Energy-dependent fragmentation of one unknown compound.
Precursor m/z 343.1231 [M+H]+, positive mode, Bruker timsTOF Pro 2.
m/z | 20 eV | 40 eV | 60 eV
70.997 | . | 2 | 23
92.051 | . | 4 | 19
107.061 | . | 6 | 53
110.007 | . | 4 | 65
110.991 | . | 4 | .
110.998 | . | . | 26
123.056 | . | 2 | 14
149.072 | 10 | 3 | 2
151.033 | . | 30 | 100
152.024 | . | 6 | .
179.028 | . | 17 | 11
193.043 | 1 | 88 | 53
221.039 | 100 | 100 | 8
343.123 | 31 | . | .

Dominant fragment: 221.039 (C10H9N2O2S+) at low energy, 151.033 (C7H7N2S+) at high energy.
FORMULA: C17H18N4O2S
SMILES: Cc1nc(-c2c(C)noc2C)sc1C(=O)N(C)Cc1ccccn1
